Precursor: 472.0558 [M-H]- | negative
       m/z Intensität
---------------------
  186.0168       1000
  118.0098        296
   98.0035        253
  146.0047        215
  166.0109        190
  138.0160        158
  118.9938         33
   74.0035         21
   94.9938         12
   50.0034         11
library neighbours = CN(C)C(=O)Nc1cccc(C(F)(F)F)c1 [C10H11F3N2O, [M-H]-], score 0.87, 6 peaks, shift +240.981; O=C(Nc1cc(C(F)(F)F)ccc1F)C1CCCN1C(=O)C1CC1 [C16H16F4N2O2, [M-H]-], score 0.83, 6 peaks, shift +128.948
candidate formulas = C16H13F2N5O10 (+0.1 ppm), C20H13F6N3O2S (-0.4 ppm), C12H26ClFN3O7PS2 (+1.8 ppm), C15H20FNO13S (-1.8 ppm); 208 CHNOPSFCl formulas within 5 ppm
formula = C20H13F6N3O2S
precursor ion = C20H12F6N3O2S-
class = Benzenoids > Benzene and substituted derivatives > Benzoic acids and derivatives
smiles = CC(C#N)(COc1cc(C#N)ccc1C(F)(F)F)NC(=O)c1ccc(SC(F)(F)F)cc1
name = Monepantel
instrument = Orbitrap ID-X, MSn scans merged into one pseudo-MS2
collision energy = stepped or merged NCE 15/20/40/60
